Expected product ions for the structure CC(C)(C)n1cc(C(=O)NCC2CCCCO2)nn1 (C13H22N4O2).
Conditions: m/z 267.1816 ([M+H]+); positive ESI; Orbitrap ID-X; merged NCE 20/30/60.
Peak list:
TALL: [211.1191 [C9H15N4O2+]]
MEDIUM: [43.0178 [C2H3O+] / 55.0541 [C4H7+] / 57.0697 [C4H9+] / 79.0540 [C6H7+] / 81.0697 [C6H9+] / 96.0190 [C3H2N3O+] / 98.0964 [C6H12N+] / 99.0804 [C6H11O+] / 110.0964 [C7H12N+] / 113.0458 [C3H5N4O+] / 127.1230 / 138.0914 / 183.1130 / 267.1819 [C13H23N4O2+]]
SHORT: [140.1070]
